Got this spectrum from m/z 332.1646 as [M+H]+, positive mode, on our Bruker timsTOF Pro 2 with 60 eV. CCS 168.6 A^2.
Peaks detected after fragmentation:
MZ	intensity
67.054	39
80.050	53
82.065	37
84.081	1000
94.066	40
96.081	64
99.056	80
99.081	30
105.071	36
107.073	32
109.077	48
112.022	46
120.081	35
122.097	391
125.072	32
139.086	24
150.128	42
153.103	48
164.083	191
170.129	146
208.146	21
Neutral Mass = 331.1566
Fragments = 170.129 C8H16N3O+, 122.097 C8H12N+, 99.056 C4H7N2O+, 96.081 C6H10N+, 84.081 C5H10N+
Diagnostic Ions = 84.081 = tetrahydropyridinium (piperidine type)
Formula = C14H25N3O4S
Smiles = COCC1(S(=O)(=O)N2CCCC(N3CCNC3=O)C2)CCC1
